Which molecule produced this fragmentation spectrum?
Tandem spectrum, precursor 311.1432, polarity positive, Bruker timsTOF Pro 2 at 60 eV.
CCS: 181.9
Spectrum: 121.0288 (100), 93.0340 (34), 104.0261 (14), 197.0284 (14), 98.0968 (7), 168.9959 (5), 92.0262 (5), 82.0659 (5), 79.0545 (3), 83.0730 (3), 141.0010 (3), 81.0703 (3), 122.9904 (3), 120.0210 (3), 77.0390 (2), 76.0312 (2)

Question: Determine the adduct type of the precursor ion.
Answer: [M+H]+
Question: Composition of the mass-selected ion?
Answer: C15H23N2O3S+
Question: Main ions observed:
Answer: 197.0284 C9H9O3S+, 168.9959 C7H5O3S+, 104.0261 C7H4O+, 98.0968 C6H12N+, 93.0340 C6H5O+
Question: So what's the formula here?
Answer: C15H22N2O3S
Question: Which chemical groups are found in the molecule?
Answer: amide; secondary amine; benzene ring; pyrrolidine
Question: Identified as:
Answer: N-(2,2-dimethylpyrrolidin-3-yl)-4-(ethanesulfonyl)benzamide
Question: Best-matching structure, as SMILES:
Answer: CCS(=O)(=O)c1ccc(C(=O)NC2CCNC2(C)C)cc1
